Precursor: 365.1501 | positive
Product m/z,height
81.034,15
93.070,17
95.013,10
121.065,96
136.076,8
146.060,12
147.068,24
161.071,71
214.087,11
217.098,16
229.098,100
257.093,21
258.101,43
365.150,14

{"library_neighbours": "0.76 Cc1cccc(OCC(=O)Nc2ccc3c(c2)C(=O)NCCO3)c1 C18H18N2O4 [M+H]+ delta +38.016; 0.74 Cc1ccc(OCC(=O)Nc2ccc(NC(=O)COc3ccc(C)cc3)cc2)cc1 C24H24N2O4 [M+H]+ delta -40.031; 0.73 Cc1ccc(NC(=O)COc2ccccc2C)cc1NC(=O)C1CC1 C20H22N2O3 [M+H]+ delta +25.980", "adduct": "[M+H]+", "neutral_mass": "364.1423", "formula": "C21H20N2O4", "groups": "amide; benzene ring; furan", "smiles": "Cc1ccc(OCC(=O)Nc2ccc(NC(=O)c3ccco3)c(C)c2)cc1", "instrument": "Orbitrap ID-X", "collision_energy": "NCE 30%"}
